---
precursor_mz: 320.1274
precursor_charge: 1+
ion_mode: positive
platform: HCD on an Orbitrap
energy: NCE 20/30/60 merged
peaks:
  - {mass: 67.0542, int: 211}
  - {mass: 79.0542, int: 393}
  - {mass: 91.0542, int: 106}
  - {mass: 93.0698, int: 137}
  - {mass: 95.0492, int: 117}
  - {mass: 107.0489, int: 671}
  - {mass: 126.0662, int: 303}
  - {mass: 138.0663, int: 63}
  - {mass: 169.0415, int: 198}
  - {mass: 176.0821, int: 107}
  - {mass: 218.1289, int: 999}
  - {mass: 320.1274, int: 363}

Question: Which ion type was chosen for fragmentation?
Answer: [M+H]+
Question: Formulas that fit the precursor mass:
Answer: C15H18ClN5O (+0.4 ppm), C11H19FN5O3P (-2.6 ppm), C13H17N7OS (-4.4 ppm); 24 CHNOPSFCl formulas within 5 ppm
Question: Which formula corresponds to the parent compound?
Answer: C15H18ClN5O
Question: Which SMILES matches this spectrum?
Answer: Cn1ccnc(N2C3CCC2CC(n2cc(Cl)cn2)C3)c1=O
